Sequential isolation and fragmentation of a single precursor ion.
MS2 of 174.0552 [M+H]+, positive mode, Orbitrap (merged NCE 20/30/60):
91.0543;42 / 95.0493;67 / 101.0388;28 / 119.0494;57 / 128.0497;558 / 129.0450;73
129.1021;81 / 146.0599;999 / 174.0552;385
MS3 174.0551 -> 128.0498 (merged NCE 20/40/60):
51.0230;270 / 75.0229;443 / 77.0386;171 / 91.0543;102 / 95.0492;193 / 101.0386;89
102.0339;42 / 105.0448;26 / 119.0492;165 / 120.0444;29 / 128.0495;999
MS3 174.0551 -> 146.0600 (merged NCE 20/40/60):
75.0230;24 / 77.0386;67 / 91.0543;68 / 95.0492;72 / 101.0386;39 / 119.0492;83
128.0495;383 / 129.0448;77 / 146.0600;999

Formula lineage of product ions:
C10H8NO2+ -(CH2O2)-> C9H6N+
C10H8NO2+ -(CO)-> C9H8NO+
Q: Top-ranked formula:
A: C10H7NO2
Q: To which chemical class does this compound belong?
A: Quinoline carboxylic acids
Q: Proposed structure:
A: O=C(O)c1ccc2ccccc2n1
Q: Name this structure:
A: Quinoline-2-carboxylic acid
